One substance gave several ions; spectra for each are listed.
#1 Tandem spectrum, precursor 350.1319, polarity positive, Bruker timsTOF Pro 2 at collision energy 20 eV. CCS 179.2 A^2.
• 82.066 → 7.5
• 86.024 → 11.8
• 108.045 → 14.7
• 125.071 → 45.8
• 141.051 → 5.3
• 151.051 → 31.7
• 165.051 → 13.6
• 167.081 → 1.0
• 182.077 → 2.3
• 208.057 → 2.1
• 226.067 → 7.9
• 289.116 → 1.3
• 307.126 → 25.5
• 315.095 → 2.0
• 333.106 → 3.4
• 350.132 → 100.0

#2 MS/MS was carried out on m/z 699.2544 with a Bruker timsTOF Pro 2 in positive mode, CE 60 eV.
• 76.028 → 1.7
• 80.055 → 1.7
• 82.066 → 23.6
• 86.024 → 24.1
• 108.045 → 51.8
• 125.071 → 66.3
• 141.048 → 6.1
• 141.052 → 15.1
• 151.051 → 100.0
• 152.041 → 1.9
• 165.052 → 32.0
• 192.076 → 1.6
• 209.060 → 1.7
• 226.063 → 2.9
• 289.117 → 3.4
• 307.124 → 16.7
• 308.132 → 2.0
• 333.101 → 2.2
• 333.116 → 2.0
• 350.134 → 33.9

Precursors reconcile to 349.1246 from 350.1319 as [M+H]+, 349.1236 from 699.2544 as [2M+H]+.
formula	C17H17F2N3O3
fragments	from the [M+H]+ precursor, 307.126 C16H17F2N2O2+, 165.051 C10H7F2+, 151.051 C7H7N2O2+, 125.071 C6H9N2O+, 86.024 C3H4NO2+
smiles	C1(O)CC(c2ccc(F)c(F)c2)N(C(=O)c2cc(C(N)=O)cn2C)C1
